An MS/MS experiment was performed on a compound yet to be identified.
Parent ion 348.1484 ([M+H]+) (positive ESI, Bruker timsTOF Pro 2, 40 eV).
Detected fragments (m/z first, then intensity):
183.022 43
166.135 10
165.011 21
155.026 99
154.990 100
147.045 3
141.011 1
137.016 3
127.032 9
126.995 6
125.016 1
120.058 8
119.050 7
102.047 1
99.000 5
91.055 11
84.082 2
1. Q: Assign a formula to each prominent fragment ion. 183.022 C9H8ClO2+; 155.026 C8H8ClO+; 154.990 C7H4ClO2+
2. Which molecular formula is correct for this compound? C18H22ClN3O2
3. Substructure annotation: amide, benzene ring, piperidine, pyrazole, aryl chloride
4. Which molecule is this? 1-(4-chloro-2-ethoxybenzoyl)-4-(1-methyl-1H-pyrazol-4-yl)piperidine
5. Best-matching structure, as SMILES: CCOc1cc(Cl)ccc1C(=O)N1CCC(c2cnn(C)c2)CC1
